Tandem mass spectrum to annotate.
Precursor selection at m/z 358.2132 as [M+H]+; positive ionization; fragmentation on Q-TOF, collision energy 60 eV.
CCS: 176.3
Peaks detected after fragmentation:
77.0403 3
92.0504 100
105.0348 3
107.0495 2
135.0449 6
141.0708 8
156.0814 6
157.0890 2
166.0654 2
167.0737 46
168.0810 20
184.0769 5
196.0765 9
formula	C20H27N3O3
smiles	COc1cc(CNCC2CN(C)CCO2)ccc1OCc1ccncc1
name	({3-methoxy-4-[(pyridin-4-yl)methoxy]phenyl}methyl)[(4-methylmorpholin-2-yl)methyl]amine
